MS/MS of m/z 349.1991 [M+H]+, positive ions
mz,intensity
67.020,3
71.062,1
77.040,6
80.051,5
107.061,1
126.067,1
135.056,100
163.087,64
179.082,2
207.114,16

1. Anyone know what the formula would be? C16H24N6O3
2. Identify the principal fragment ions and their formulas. 207.114 C11H15N2O2+; 163.087 C9H11N2O+; 135.056 C7H7N2O+
3. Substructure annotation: amide; pyrazole
4. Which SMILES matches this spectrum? CCn1nc(C(=O)NCc2nc(N(C)C)no2)c2c1C(C)OC(C)C2
5. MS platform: Bruker timsTOF Pro 2
6. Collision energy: 60 eV
7. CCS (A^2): 188.3
